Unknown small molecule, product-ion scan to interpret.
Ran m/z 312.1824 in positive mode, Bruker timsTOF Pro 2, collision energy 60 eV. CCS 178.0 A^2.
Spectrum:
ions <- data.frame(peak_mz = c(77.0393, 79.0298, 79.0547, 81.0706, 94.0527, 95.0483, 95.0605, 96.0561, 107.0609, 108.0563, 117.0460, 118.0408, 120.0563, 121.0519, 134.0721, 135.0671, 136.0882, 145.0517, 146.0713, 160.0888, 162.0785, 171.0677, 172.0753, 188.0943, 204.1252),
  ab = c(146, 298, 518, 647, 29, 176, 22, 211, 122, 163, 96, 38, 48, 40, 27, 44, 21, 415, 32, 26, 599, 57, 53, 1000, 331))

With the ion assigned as [M+H]+, the free molecule has mass 312.1824 - 1.0073 = 311.1751.
At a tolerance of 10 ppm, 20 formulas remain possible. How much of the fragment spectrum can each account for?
C17H21N5O +1.6 ppm, 100%
C14H22FN5O2 -2.0 ppm, 99%
C15H26N3O2P -3.7 ppm, 99%
The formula C17H21N5O best accounts for the observed fragments, at +1.6 ppm and RDBE 10.
Assigned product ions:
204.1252 C10H14N5+, loss of C7H8O
188.0943 C9H10N5+, loss of C8H12O
162.0785 C7H8N5+, loss of C10H14O
145.0517 C7H5N4+, loss of C10H17NO
81.0706 C6H9+, loss of C11H13N5O
79.0547 C6H7+, loss of C11H15N5O
79.0298 C4H3N2+, loss of C13H19N3O
Explained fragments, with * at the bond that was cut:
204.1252 *Nc1cc(C(C)C)nn1-c1ncccn1
162.0785 *Nc1cc(*)nn1-c1ncccn1
145.0517 *c1cc(*)n(-c2ncccn2)n1
81.0706 *C1CC=CCC1
Correct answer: C1CC=CCC1C(=O)Nc1cc(C(C)C)nn1-c1ncccn1 with formula C17H21N5O
